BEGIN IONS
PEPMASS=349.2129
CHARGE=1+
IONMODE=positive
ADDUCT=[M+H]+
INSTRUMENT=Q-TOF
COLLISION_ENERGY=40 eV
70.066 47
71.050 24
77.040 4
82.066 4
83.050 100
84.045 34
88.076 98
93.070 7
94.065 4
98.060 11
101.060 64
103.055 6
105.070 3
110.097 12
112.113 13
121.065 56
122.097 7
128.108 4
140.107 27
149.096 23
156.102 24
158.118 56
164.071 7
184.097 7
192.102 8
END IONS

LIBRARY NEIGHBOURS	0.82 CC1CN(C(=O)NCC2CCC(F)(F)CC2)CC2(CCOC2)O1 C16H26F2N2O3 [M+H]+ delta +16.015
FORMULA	C19H28N2O4
GROUPS	urea, benzene ring, morpholine
SMILES	CCOc1cccc(CCNC(=O)N2CC(C)OC3(CCOC3)C2)c1
NAME	N-[2-(3-ethoxyphenyl)ethyl]-7-methyl-2,6-dioxa-9-azaspiro[4.5]decane-9-carboxamide
